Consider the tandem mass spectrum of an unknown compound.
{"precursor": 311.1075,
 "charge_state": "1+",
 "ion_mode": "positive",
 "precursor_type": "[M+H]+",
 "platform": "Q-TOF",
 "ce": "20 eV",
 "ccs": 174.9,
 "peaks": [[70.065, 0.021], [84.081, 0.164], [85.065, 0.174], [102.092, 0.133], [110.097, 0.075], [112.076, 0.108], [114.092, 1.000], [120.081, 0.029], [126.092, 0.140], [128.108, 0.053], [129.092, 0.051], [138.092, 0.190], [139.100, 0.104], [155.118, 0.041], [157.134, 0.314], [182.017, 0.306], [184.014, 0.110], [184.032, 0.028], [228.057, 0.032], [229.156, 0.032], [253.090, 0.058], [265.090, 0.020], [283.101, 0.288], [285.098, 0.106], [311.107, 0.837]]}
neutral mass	310.0997
precursor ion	C14H17ClFN4O+
fragments	114.092 C6H12NO+; 112.076 C6H10NO+; 102.092 C5H12NO+; 85.065 C5H9O+; 84.081 C5H10N+
diagnostic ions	70.065 = pyrrolinium (proline/pyrrolidine immonium)
formula	C14H16ClFN4O
rdbe	8
groups	alcohol, tertiary amine, benzene ring, pyrrolidine, aryl fluoride, aryl chloride
smiles	OCC1CCCN1Cc1cn(-c2ccc(F)c(Cl)c2)nn1
